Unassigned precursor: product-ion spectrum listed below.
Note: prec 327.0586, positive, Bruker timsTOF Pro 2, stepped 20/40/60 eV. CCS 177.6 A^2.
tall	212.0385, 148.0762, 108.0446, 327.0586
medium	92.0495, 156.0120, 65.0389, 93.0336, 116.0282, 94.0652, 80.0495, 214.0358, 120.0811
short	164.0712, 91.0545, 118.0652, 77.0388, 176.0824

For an [M+H]+ ion, the uncharged species has mass 327.0586 - 1.0073 = 326.0513 Da.
Taking C12H14N4O3S2 from the 104 candidates at 10 ppm (+1.8 ppm error, RDBE 8).
Taking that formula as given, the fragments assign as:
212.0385 C9H10NO3S+, loss of C3H5N3S
156.0120 C6H6NO2S+, loss of C6H9N3OS
148.0762 C9H10NO+, loss of C3H5N3O2S2
120.0811 C8H10N+, loss of C4H5N3O3S2
116.0282 C3H6N3S+, loss of C9H9NO3S
94.0652 C6H8N+, loss of C6H7N3O3S2
92.0495 C6H6N+, loss of C6H9N3O3S2
Result: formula C12H14N4O3S2, SMILES CCC(=O)Nc1ccc(S(=O)(=O)Nc2nnc(C)s2)cc1
